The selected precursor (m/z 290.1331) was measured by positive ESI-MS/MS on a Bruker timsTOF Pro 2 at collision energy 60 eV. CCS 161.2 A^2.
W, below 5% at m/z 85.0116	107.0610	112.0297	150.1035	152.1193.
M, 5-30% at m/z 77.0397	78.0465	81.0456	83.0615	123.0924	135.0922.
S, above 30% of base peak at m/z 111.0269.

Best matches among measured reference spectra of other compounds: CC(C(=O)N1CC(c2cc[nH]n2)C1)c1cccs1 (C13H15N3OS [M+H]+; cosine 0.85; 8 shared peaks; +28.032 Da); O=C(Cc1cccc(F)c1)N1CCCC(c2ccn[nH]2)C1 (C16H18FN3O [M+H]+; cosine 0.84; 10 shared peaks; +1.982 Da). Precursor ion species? [M+H]+. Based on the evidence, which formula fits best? C15H19N3OS. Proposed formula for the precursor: C15H20N3OS+. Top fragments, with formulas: 123.0924 C7H11N2+, 111.0269 C6H7S+, 81.0456 C4H5N2+. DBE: 8. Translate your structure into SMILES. CC(C(=O)N1CCCC(c2ccn[nH]2)C1)c1cccs1. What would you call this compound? 1-[3-(1H-pyrazol-5-yl)piperidin-1-yl]-2-(thiophen-2-yl)propan-1-one.
